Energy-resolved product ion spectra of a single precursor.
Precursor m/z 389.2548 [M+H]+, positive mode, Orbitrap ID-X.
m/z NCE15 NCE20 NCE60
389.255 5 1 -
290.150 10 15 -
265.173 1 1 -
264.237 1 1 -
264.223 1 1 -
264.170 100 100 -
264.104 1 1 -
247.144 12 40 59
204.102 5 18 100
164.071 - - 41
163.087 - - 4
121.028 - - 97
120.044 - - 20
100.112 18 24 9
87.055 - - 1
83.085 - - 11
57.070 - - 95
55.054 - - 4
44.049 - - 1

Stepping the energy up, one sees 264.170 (C14H22N3O2+) lose its lead to 204.102 (C12H14NO2+).
fragments: 290.150 C15H20N3O3+, 264.170 C14H22N3O2+, 247.144 C14H19N2O2+, 204.102 C12H14NO2+, 120.044 C7H6NO+, 100.112 C6H14N+, 83.085 C6H11+, 57.070 C4H9+
formula: C21H32N4O3
smiles: CC(C)(C)C(=O)Nc1ccc(C(=O)NCCNC(=O)NC2CCCCC2)cc1
